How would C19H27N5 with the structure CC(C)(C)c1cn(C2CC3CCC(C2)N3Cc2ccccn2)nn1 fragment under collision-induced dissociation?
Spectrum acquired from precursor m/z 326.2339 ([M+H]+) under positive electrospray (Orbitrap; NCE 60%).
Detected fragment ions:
201.1390;100
159.0919;37
110.0601;42
109.0887;22
108.0809;19
107.0605;14
94.0652;24
93.0699;9
93.0574;24
80.0495;16
68.0494;18
67.0542;31
